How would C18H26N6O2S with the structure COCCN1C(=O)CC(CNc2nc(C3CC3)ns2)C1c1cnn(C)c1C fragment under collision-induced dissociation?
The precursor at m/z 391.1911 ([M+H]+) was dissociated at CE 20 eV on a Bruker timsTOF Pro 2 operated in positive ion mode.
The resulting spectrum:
# Dominant
154.0867, 238.1555, 316.1233
# Intermediate
142.0865, 218.1302, 220.0542, 250.1561, 391.1921
# Minor
109.0761, 154.0441, 295.1218, 324.1507
CCS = 191.4
